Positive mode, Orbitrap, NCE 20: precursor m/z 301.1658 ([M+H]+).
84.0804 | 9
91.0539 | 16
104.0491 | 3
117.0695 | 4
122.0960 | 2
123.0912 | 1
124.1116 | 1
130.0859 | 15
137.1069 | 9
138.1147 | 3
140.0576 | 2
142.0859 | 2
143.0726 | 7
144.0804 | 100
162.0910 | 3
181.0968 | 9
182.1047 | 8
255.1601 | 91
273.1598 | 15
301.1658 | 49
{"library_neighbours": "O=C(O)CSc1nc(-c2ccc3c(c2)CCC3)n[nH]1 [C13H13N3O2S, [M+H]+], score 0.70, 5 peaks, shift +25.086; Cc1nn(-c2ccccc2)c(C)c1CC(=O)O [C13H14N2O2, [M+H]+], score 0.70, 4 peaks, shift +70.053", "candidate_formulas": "C12H25FO7 (+0.3 ppm), C16H20N4O2 (-0.3 ppm), C9H20N10S (-2.6 ppm), C11H20F4N4O (+4.0 ppm), C13H26F2O3S (+4.8 ppm); 15 CHNOPSFCl formulas within 5 ppm", "formula": "C16H20N4O2", "precursor_ion": "C16H21N4O2+", "smiles": "O=C(O)C1CCCCN1Cc1cn(Cc2ccccc2)nn1"}
